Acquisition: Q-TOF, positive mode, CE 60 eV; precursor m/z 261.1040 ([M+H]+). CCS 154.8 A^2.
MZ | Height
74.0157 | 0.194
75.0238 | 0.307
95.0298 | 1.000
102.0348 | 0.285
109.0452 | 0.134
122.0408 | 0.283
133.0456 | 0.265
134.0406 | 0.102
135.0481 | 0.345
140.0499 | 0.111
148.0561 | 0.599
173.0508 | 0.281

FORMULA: C14H13FN2O2
SMILES: O=C(O)c1nn(-c2ccccc2F)c2c1CCCC2
